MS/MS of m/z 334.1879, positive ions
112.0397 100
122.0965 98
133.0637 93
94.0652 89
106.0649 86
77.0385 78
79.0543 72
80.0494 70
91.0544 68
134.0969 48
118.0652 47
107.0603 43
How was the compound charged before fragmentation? [M+H]+
Which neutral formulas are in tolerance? C16H23N5O3 (+1.6 ppm), C14H20FN9 (-5.8 ppm), C16H26ClF2N3 (+6.9 ppm), C13H27N5O3S (-8.5 ppm), C11H21F2N9O (-9.3 ppm); 23 CHNOPSFCl formulas within 10 ppm
Composition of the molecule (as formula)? C16H23N5O3
Annotate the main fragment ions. 122.0965 C8H12N+, 112.0397 C5H6NO2+, 94.0652 C6H8N+
rdbe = 8
SMILES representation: COCc1n[nH]c(C2CN(Cc3cc(OC)no3)CC2C2CC2)n1
Which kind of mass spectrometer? Bruker timsTOF Pro 2
Collision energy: 60 eV
CCS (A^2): 181.9
